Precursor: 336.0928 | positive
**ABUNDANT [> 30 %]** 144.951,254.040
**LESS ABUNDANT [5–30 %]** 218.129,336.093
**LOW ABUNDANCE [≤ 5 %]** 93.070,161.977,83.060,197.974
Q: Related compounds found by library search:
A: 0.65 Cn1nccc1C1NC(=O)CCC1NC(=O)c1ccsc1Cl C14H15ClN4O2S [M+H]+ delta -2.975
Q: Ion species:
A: [M+H]+
Q: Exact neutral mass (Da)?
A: 335.0859
Q: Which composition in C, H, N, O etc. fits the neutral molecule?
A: C16H18ClN3OS
Q: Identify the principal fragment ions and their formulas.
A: 254.040 C12H13ClNOS+, 218.129 C12H16N3O+, 144.951 C5H2ClOS+
Q: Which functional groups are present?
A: amide, piperidine, pyrrolidine, thiophene, pyrazole, aryl chloride
Q: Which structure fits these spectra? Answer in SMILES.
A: Cc1cnn(C2CC3CCC(C2)N3C(=O)c2ccc(Cl)s2)c1
Q: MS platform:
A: Orbitrap ID-X
Q: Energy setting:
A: NCE 30%
